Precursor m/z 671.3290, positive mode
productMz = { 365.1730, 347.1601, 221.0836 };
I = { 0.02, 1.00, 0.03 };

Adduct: [2M+Na]+
Formula: C17H20N6O
Name: 3-(5-methyl-1H-pyrazol-3-yl)-1-{5-methylpyrazolo[1,5-a]pyrimidine-3-carbonyl}piperidine
Smiles: Cc1ccn2ncc(C(=O)N3CCCC(c4cc(C)[nH]n4)C3)c2n1
Instrument: Bruker timsTOF Pro 2
Collision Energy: 40 eV
Ccs: 236.2
